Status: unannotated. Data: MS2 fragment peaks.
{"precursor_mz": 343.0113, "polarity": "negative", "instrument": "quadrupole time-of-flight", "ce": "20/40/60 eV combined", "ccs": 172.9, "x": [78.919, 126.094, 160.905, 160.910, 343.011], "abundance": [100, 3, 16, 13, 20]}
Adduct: [M-H]-
Formula: C13H17BrN2O2S
Smiles: O=C(NCc1ccc(Br)s1)N1CCOCC1C1CC1
